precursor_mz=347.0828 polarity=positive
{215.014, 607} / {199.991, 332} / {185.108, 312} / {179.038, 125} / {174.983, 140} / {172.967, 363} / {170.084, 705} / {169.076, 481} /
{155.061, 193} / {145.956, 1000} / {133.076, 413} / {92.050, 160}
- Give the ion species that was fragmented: [M+H]+
- Which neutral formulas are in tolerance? C17H16Cl2N4 (+0.9 ppm), C10H9F3N8O3 (+1.6 ppm), C9H20Cl2N6O2S (+2.8 ppm), C13H8F2N8O2 (+4.9 ppm), C12H12F2N4O6 (+8.8 ppm); 112 CHNOPSFCl formulas within 10 ppm
- Molecular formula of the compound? C17H16Cl2N4
- Major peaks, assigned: 215.014 C9H9Cl2N2+; 199.991 C8H6Cl2N2+; 185.108 C12H13N2+; 172.967 C6H3Cl2N2+; 170.084 C11H10N2+; 169.076 C11H9N2+; 145.956 C5H2Cl2N+; 133.076 C8H9N2+
- Note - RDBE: 11
- Connectivity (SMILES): Cn1c(C2CCCN2c2ncc(Cl)cc2Cl)nc2ccccc21
- Instrument: Bruker timsTOF Pro 2
- Collision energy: 60 eV
- Collision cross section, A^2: 177.6
